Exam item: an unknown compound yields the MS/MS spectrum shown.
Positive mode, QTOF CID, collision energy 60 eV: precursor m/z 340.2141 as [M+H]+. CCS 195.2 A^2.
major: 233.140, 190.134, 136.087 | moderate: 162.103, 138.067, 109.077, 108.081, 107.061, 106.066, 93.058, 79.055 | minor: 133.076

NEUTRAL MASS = 339.2059
PRECURSOR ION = C19H26N5O+
FRAGMENTS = 233.140 C12H17N4O+; 190.134 C11H16N3+; 162.103 C9H12N3+; 136.087 C7H10N3+; 108.081 C7H10N+; 107.061 C6H7N2+; 106.066 C7H8N+; 93.058 C6H7N+
FORMULA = C19H25N5O
RDBE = 10
GROUPS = amide; pyridine; piperidine; pyrimidine
SMILES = CCc1cccc(C(=O)NC2CCN(c3cc(C)nc(C)n3)CC2)n1
